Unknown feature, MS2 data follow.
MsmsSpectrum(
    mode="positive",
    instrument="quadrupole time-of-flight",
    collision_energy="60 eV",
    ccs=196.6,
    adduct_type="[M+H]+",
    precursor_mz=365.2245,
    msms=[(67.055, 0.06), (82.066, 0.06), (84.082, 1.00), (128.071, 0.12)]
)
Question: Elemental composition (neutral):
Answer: C20H29FN2O3
Question: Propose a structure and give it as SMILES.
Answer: CC(CNC(=O)N1CCC(OC2CCCC2)CC1)Oc1ccc(F)cc1
